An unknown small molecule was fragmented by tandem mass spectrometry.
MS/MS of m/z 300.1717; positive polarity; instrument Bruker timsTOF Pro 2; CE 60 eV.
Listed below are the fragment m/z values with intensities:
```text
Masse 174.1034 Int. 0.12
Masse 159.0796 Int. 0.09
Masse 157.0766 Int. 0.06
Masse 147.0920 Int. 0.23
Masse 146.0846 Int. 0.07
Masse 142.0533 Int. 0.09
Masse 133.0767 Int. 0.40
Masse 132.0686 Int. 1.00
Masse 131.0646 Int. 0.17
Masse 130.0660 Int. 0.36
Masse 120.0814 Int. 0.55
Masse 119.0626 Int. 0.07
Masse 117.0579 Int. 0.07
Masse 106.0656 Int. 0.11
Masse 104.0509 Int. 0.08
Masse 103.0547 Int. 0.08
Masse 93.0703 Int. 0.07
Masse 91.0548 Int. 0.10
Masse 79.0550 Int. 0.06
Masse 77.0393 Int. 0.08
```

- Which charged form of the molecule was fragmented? [M+H]+
- What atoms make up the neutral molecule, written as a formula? C17H21N3O2
- Annotation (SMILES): Cc1ccccc1-n1nccc1NC(=O)CCC1CCCO1
